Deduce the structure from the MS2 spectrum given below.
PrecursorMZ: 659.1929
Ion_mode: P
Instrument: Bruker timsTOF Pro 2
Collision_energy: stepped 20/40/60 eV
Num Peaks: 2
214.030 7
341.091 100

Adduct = [2M+Na]+
Formula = C16H15FN2O4
Smiles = O=C(O)CC1COCCN1C(=O)c1cc(F)cc2cccnc12
